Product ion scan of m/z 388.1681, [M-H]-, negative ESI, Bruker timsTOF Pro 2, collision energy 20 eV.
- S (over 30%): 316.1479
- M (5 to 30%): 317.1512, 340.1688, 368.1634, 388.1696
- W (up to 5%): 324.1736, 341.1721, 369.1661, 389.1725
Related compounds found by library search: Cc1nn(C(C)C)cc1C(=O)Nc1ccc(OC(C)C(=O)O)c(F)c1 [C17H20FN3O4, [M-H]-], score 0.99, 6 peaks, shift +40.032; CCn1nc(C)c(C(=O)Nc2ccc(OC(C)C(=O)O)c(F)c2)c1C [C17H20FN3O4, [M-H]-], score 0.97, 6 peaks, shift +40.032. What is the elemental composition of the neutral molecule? C20H24FN3O4. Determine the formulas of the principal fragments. 368.1634 C20H22N3O4-; 316.1479 C17H19FN3O2-. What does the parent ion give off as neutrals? FH (hydrogen fluoride) to 368.1634. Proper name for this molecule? 2-[4-(3-cyclohexyl-1-methyl-1H-pyrazole-4-amido)-2-fluorophenoxy]propanoic acid. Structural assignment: C1CCCCC1c1nn(C)cc1C(=O)Nc1ccc(OC(C)C(=O)O)c(F)c1.
